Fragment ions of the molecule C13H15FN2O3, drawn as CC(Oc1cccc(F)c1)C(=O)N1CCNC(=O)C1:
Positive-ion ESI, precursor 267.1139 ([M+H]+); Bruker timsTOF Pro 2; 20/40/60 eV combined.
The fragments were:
strong (>30%): 98.0606 99.0597 101.0713 127.0872 139.0562 156.0901 210.0937 267.1146
medium (5-30%): 71.0607 91.0548 95.0295 99.0922 109.0452 111.0611 155.0824 239.1199
